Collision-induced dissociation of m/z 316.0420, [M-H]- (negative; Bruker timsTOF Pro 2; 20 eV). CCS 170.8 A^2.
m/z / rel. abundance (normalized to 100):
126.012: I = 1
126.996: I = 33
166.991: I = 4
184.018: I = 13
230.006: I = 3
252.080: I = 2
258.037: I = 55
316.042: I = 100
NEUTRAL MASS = 317.0489
PRECURSOR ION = C13H15ClNO4S-
FRAGMENTS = 258.037 C11H13ClNO2S-; 184.018 C8H7ClNO2-; 166.991 C8H4ClO2-; 126.996 C6H4ClO-
FORMULA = C13H16ClNO4S
RDBE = 6
GROUPS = amide, sulfone, benzene ring, aryl chloride
SMILES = O=C(COc1ccc(Cl)cc1)NC1CCS(=O)(=O)CC1
